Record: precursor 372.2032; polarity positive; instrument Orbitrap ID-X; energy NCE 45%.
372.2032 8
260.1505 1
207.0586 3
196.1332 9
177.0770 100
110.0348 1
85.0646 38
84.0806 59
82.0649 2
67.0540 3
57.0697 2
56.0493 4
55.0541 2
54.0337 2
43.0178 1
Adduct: [M+H]+
Candidate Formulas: C19H25N5O3 (+0.5 ppm), C14H25F4N5O2 (+4.0 ppm), C16H31F2NO4S (+4.7 ppm), C15H33NO7S (-5.0 ppm); 25 CHNOPSFCl formulas within 5 ppm
Formula: C19H25N5O3
Diagnostic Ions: 57.0697 = butyl cation
Smiles: O=C(C1CCCCO1)N1CCC(COc2ccc3nnc(C4CC4)n3n2)C1
Name: 3-[({3-cyclopropyl-[1,2,4]triazolo[4,3-b]pyridazin-6-yl}oxy)methyl]-1-(oxane-2-carbonyl)pyrrolidine
